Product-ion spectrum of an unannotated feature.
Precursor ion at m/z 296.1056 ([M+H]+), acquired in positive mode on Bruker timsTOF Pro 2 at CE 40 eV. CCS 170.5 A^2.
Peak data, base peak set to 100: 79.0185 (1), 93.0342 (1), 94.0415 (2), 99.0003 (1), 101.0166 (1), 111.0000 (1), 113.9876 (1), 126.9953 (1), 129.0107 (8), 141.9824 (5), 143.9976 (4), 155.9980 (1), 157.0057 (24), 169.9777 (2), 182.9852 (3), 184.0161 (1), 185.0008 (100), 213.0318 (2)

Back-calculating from [M+H]+, 296.1056 - 1.0073 yields a neutral mass of 295.0983 Da.
Filtering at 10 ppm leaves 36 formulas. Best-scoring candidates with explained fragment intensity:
C10H15F2N3O5 +1.2 ppm, 98%
C15H18ClNO3 +2.7 ppm, 99%
C14H18NO4P +3.3 ppm, 99%
C9H19ClN5O2P +6.2 ppm, 98%
Explained-intensity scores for C15H18ClNO3 and C14H18NO4P are indistinguishable; the molecular formula is C15H18ClNO3 (+2.7 ppm, RDBE 7).
Candidate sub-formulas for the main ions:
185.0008 C8H6ClO3+, loss of C7H13N
157.0057 C7H6ClO2+, loss of C8H13NO
129.0107 C6H6ClO+, loss of C9H13NO2
Bond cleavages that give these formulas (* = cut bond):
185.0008 *Oc1c(Cl)cc(C(*)=O)cc1OC
157.0057 *Oc1c(Cl)cc(*)cc1OC
Solution: 3-chloro-4-ethoxy-5-methoxy-N-(pent-3-yn-1-yl)benzamide (C15H18ClNO3), SMILES CC#CCCNC(=O)c1cc(Cl)c(OCC)c(OC)c1.
